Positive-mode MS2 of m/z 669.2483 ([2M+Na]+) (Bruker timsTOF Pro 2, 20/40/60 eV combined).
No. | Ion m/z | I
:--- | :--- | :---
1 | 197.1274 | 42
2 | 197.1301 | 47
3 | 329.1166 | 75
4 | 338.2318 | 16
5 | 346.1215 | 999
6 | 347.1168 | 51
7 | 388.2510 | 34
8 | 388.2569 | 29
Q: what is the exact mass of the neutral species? 323.1304. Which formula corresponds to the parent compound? C15H21N3O3S. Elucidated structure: CN(CC(O)CN1CCOCC1)C(=O)c1cc2sccc2[nH]1.
